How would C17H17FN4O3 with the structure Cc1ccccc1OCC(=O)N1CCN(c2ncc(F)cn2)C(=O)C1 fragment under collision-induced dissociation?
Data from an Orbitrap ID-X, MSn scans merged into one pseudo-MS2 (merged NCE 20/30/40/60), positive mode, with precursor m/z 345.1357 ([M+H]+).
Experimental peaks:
MAJOR: m/z 85.0521 [C4H7NO+],91.0541 [C7H7+],121.0647 [C8H9O+],140.0618 [C6H7FN3+],181.0884 [C8H10FN4+],192.1019 [C11H14NO2+],195.0677 [C8H8FN4O+],345.1360 [C17H18FN4O3+]
MODERATE: m/z 44.0495 [C2H6N+],56.0494 [C3H6N+],57.0572 [C3H7N+],65.0385 [C5H5+],93.0698 [C7H9+],109.0647 [C7H9O+],154.0774 [C7H9FN3+],204.1022 [C12H14NO2+],209.0836 [C9H10FN4O+],237.0784 [C10H10FN4O2+],238.0864,317.1414 [C16H18FN4O2+]
